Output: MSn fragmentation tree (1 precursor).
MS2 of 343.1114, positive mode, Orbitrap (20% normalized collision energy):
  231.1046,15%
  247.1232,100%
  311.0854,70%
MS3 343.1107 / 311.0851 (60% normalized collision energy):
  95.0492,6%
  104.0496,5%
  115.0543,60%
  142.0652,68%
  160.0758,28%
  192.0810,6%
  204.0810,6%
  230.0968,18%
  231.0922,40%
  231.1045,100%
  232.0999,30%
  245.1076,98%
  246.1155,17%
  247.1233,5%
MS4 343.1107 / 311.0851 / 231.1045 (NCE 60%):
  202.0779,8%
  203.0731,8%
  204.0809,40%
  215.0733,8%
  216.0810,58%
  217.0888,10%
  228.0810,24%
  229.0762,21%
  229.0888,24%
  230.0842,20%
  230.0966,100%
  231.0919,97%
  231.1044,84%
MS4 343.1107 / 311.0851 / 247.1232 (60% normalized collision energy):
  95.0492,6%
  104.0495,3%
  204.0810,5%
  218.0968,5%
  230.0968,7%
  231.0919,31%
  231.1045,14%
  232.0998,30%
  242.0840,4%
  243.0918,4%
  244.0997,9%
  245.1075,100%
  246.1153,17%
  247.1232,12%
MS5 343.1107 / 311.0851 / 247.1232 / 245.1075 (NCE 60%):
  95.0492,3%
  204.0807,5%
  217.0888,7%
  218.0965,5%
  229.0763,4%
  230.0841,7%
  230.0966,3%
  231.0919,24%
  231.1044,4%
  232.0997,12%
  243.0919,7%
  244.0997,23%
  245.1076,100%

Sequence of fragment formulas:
C18H19N2O3S+, minus CH4O gives C17H15N2O2S+
1. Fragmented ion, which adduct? [M+H]+
2. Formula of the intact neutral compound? C18H18N2O3S
3. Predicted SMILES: COCc1ccccc1NS(=O)(=O)c1cccc2cc(C)cnc12
